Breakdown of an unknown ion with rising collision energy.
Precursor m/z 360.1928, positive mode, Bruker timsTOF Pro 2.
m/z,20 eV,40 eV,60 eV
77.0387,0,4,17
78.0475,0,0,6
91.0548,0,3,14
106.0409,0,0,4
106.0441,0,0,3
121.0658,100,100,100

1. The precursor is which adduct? [M+H]+
2. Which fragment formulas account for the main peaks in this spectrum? 121.0658 C8H9O+, 91.0548 C7H7+, 77.0387 C6H5+
3. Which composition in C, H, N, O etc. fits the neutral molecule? C19H25N3O4
4. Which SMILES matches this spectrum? COc1ccc(COCC(=O)NC2CC(Cn3cccn3)CC2O)cc1
